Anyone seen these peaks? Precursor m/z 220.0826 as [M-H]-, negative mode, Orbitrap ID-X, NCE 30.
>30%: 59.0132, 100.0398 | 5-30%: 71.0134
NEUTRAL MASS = 221.0899
FORMULA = C8H15NO6
FRAGMENTS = 100.0398 C4H6NO2-; 71.0134 C3H3O2-; 59.0132 C2H3O2-
CLASS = Organooxygen compounds
NP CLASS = Carbohydrates; Aminosugars and aminoglycosides; Aminosugars
GROUPS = amide; aldehyde; alcohol
SMILES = CC(=O)NC(C=O)C(O)C(O)C(O)CO
REPORTED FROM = Phaseolus vulgaris, Homo sapiens
